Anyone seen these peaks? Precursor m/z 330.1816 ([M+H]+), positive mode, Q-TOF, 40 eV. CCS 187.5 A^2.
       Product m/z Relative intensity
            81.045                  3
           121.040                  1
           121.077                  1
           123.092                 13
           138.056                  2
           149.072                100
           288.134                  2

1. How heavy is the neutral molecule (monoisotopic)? 329.1739
2. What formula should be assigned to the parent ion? C18H24N3O3+
3. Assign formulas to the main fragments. 149.072 C8H9N2O+; 123.092 C7H11N2+
4. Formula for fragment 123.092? C7H11N2+
5. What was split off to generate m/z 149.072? C10H15NO2
6. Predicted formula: C18H23N3O3
7. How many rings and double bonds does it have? 9
8. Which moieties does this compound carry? amide, methoxy, benzene ring, pyrazole
9. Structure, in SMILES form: COc1ccc(NC(=O)c2cnn3c2CCCC3)cc1OC(C)C
10. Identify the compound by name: N-[4-methoxy-3-(propan-2-yloxy)phenyl]-4H,5H,6H,7H-pyrazolo[1,5-a]pyridine-3-carboxamide
